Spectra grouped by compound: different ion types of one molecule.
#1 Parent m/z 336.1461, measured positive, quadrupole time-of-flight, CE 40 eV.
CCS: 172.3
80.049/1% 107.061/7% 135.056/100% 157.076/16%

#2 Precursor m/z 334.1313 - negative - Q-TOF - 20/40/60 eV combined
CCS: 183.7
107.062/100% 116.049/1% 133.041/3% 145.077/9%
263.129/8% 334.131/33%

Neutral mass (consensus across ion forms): 335.1388 from 336.1461 as [M+H]+; 335.1386 from 334.1313 as [M-H]-
Formula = C18H17N5O2
Fragments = from the [M-H]- precursor, 145.077 C9H9N2-, 133.041 C7H5N2O-, 107.062 C6H7N2-
Smiles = Cc1ccncc1NC(=O)C(=O)NCc1cccc(-n2cccn2)c1
